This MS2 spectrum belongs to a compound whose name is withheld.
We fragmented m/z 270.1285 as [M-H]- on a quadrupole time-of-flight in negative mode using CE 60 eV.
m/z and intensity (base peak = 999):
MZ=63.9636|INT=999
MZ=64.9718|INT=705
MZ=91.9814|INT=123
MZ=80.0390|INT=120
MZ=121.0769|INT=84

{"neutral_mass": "271.1354", "precursor_ion": "C12H20N3O2S-", "fragments": "121.0769 C7H9N2-, 91.9814 CH2NO2S-, 80.0390 C4H4N2-, 64.9718 HO2S-, 63.9636 O2S-", "formula": "C12H21N3O2S", "rdbe": "4", "groups": "sulfonamide, imidazole", "smiles": "CCCCS(=O)(=O)NCC1CCc2nccn2C1"}
